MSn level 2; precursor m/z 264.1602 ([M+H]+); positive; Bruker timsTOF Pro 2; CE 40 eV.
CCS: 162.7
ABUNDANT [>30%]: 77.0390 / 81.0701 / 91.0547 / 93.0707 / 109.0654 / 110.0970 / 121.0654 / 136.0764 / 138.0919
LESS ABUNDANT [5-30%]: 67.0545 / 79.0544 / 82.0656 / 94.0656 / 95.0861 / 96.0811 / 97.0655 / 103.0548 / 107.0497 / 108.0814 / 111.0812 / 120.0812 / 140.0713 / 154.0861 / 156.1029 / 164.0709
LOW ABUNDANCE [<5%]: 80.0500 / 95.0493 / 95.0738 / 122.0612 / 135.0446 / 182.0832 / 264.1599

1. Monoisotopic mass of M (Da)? 263.1521
2. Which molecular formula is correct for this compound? C15H21NO3
3. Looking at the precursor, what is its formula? C15H22NO3+
4. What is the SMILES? O=C(O)C1CC12CCN(C(=O)CC1C=CCC1)CC2
5. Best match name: 6-[2-(cyclopent-2-en-1-yl)acetyl]-6-azaspiro[2.5]octane-1-carboxylic acid
